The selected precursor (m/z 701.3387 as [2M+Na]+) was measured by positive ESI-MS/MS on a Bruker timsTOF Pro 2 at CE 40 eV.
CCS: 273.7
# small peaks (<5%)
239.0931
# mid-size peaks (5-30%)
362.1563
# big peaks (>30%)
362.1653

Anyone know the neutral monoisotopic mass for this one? 339.1747. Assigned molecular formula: C20H22FN3O.
